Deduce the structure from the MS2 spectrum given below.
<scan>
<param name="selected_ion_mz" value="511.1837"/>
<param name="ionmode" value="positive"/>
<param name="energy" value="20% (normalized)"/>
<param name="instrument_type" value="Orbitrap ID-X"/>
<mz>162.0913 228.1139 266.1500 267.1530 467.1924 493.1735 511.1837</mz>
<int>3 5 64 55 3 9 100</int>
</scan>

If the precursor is [M+H]+, then M = 511.1837 - 1.0073 = 510.1764 Da.
formula_candidates=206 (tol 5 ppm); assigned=C28H25F3N2O4; error=-0.4 ppm; rdbe=16
My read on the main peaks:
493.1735 C28H24F3N2O3+, loss of water (H2O)
467.1924 C27H26F3N2O2+, loss of carbon dioxide (CO2)
Output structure COc1ccc2nccc(C(=O)CCC3CCN(CC#Cc4cc(F)cc(F)c4F)CC3C(=O)O)c2c1, formula C28H25F3N2O4.
Any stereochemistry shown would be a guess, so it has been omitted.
